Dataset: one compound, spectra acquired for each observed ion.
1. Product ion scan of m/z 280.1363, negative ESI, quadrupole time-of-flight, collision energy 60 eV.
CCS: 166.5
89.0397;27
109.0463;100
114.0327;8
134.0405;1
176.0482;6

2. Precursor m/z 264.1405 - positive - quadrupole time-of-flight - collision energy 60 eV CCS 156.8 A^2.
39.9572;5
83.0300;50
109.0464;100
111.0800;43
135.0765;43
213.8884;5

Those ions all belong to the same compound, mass 281.1436 from 280.1363 as [M-H]-, 281.1438 from 264.1405 as [M+H-H2O]+.
formula	C15H20FNO3
fragments	from the [M+H-H2O]+ precursor, 111.0800 C7H11O+, 109.0464 C7H6F+
smiles	CCC(CC)(CC(=O)O)NC(=O)c1ccc(F)cc1C
name	3-ethyl-3-[(4-fluoro-2-methylphenyl)formamido]pentanoic acid
